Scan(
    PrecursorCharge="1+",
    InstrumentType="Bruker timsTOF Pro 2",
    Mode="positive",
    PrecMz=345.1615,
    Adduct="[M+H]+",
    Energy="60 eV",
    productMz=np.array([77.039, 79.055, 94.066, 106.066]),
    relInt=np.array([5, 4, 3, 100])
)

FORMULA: C19H21FN2O3
SMILES: COc1cc(C(=O)NCc2ccc(NC(=O)C(C)C)cc2)ccc1F
